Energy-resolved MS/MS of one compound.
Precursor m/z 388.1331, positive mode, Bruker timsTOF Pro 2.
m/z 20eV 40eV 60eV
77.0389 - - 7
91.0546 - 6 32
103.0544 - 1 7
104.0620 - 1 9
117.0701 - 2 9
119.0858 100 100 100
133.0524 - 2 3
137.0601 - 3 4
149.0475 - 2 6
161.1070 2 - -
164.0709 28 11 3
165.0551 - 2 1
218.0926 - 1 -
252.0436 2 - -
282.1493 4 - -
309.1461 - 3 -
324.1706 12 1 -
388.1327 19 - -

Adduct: [M+H]+. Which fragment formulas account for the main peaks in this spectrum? 119.0858 C9H11+; 91.0546 C7H7+. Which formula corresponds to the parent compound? C19H21N3O4S. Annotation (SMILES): COc1ccc(-c2nnc(S(=O)(=O)Cc3cc(C)cc(C)c3)[nH]2)c(OC)c1. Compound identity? 3-(2,4-dimethoxyphenyl)-5-[(3,5-dimethylphenyl)methanesulfonyl]-4H-1,2,4-triazole.
